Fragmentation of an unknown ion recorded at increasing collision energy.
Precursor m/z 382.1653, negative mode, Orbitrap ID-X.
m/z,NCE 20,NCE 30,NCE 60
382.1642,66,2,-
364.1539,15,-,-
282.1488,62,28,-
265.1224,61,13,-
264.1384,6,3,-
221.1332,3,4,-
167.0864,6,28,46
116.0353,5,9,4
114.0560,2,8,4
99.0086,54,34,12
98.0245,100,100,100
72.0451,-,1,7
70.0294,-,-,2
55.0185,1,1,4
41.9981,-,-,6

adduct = [M-H]-
fragments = 364.1539 C22H22NO4-; 282.1488 C18H20NO2-; 265.1224 C18H17O2-; 167.0864 C13H11-; 99.0086 C4H3O3-; 98.0245 C4H4NO2-
formula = C22H25NO5
name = Sacubitrilat
smiles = CC(CC(Cc1ccc(-c2ccccc2)cc1)NC(=O)CCC(=O)O)C(=O)O
